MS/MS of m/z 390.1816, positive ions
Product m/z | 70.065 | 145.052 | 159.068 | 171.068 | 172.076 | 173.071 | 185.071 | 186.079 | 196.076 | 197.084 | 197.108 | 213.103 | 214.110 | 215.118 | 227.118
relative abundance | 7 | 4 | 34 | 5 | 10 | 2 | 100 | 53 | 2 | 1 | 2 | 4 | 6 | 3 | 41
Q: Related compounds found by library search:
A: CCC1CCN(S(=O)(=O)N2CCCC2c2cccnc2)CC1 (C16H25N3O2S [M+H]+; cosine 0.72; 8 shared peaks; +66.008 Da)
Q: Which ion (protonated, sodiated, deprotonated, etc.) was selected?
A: [M+H]+
Q: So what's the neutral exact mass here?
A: 389.1739
Q: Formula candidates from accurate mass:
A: C23H23N3O3 (+1.0 ppm), C14H33FN3O2PS2 (+1.9 ppm), C22H28ClNO3 (-3.7 ppm), C18H23F4N3O2 (+4.3 ppm); 46 CHNOPSFCl formulas within 5 ppm
Q: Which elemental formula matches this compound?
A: C23H23N3O3
Q: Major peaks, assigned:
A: 227.118 C14H15N2O+, 186.079 C11H10N2O+, 185.071 C11H9N2O+, 159.068 C10H9NO+, 70.065 C4H8N+
Q: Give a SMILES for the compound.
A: CC(=O)c1ccc(NC(=O)COc2cccc3ccc(N4CCCC4)nc23)cc1
Q: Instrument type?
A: Orbitrap ID-X
Q: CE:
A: NCE 60
